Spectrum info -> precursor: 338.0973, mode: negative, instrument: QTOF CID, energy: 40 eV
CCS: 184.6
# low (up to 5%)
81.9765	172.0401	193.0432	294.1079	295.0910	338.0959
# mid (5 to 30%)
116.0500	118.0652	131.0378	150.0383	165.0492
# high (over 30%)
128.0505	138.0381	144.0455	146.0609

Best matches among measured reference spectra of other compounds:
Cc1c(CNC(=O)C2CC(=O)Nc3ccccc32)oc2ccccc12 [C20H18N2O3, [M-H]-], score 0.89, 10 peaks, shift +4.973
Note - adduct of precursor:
[M-H]-
Molecule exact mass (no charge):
339.1041
Formula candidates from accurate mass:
C18H17N3O2S (+1.3 ppm), C13H20F3N3S2 (-1.5 ppm), C10H21F3NO6P (-3.8 ppm), C14H17N3O7 (-6.1 ppm); 71 CHNOPSFCl formulas within 10 ppm
Identify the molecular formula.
C18H17N3O2S
Report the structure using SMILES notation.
CCc1c(C)sc(NC(=O)C2CC(=O)Nc3ccccc32)c1C#N
